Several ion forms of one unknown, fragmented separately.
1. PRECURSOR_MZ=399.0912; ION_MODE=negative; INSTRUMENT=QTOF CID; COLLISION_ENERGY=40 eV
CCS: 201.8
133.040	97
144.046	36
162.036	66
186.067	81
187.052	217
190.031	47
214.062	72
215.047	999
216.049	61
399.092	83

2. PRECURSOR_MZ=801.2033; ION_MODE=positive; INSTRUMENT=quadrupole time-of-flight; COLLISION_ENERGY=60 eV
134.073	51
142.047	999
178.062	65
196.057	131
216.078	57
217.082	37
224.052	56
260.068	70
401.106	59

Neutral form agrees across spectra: 400.0985 from 399.0912 as [M-H]-, 400.0980 from 801.2033 as [2M+H]+.
State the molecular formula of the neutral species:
C19H14F2N4O4
What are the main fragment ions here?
from the [2M+H]+ precursor, 196.057 C10H8F2NO+, 142.047 C7H6F2N+
Inferred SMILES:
O=C(Nc1ccc(-c2noc(=O)[nH]2)cc1)C1CC(=O)N(c2ccc(F)cc2F)C1
